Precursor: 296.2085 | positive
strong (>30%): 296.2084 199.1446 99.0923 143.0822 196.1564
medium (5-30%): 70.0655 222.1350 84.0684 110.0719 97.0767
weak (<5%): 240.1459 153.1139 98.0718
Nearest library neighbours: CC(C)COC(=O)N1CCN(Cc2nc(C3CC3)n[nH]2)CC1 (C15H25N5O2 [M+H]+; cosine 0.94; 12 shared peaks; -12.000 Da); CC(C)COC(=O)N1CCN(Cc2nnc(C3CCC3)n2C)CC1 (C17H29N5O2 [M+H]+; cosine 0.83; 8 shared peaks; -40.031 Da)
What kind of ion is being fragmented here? [M+H]+
Monoisotopic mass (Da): 295.2008
Formula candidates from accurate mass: C14H25N5O2 (+1.3 ppm), C11H26FN5O3 (-2.5 ppm), C13H30ClN3O2 (-4.8 ppm), C12H24F3N5 (+9.6 ppm); 7 CHNOPSFCl formulas within 10 ppm
Formula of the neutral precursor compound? C14H25N5O2
What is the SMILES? CCc1nc(CN2CCN(C(=O)OCC(C)C)CC2)n[nH]1
Which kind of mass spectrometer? Bruker timsTOF Pro 2
Collision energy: stepped 20/40/60 eV
Collision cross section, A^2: 179.7
